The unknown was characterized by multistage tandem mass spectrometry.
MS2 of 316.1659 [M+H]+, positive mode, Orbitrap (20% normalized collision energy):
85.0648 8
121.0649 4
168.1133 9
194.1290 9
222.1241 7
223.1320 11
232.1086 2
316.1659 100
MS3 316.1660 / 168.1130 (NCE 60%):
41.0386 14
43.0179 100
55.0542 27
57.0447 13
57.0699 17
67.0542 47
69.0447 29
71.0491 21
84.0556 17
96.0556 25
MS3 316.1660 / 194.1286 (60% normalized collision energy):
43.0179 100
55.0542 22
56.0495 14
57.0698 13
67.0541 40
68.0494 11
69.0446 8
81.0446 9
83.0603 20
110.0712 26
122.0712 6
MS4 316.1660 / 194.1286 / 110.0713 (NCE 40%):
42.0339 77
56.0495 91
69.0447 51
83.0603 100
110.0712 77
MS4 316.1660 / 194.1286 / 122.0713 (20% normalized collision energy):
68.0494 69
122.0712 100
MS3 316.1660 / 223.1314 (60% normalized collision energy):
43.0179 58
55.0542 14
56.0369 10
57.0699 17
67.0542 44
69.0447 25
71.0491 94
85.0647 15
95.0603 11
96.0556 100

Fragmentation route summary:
C17H22N3O3+, minus C9H8O2 gives C8H14N3O+
C17H22N3O3+, minus C7H6O2 gives C10H16N3O+, minus C5H8O gives C5H8N3+
C17H22N3O3+, minus C7H6O2 gives C10H16N3O+, minus C4H8O gives C6H8N3+
C17H22N3O3+, minus C6H5O gives C11H17N3O2+
Q: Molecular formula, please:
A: C17H21N3O3
Q: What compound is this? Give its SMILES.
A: CC(Oc1ccccc1)C(=O)Nc1cnn(CC2CCCO2)c1
